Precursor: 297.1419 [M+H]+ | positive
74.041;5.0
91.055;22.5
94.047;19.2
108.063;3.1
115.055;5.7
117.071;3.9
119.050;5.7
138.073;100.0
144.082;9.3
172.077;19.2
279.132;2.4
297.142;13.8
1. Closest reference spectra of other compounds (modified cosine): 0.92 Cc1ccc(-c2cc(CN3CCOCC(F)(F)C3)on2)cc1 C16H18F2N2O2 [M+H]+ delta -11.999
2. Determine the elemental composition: C15H18F2N2O2
3. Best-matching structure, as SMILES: Cc1ccc(-c2cc(CN(CCO)CC(F)F)on2)cc1
4. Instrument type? Bruker timsTOF Pro 2
5. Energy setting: 20/40/60 eV combined
6. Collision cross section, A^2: 172.8
